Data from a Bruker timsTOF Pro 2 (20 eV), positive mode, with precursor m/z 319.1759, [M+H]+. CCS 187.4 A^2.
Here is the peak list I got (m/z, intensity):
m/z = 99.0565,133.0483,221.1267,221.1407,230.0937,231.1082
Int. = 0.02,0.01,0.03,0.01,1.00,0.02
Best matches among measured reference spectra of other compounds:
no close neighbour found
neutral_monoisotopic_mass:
318.1692
Possible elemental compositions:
C11H23ClN8O (+0.9 ppm), C16H22N4O3 (-1.8 ppm), C8H24ClFN8O2 (-2.7 ppm), C11H25F3N4OS (-4.7 ppm), C10H24F2N4O5 (-9.0 ppm); 24 CHNOPSFCl formulas within 10 ppm
Based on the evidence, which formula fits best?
C16H22N4O3
Proposed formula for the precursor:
C16H23N4O3+
Fragment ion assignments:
230.0937 C12H12N3O2+; 221.1267 C12H17N2O2+
Present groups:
amide; alcohol; aniline nitrogen; benzene ring
Proposed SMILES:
CCc1nnc(CNc2ccc(C(=O)NC(CC)CO)cc2)o1
